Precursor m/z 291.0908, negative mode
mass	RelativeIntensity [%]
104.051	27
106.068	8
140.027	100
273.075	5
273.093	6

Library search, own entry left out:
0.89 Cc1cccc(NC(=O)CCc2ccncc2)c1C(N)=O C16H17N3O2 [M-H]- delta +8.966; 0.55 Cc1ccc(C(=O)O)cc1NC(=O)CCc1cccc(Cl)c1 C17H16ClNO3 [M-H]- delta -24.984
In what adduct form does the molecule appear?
[M-H]-
Monoisotopic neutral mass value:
292.0979
Which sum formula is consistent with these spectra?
C15H17ClN2O2
Annotate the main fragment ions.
140.027 C7H7ClN-, 106.068 C7H8N-, 104.051 C7H6N-
SMILES:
Cc1ccc(NC(=O)CCc2c(C)noc2C)c(Cl)c1
MS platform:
Bruker timsTOF Pro 2
Collision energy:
40 eV
Collision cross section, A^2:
171.2
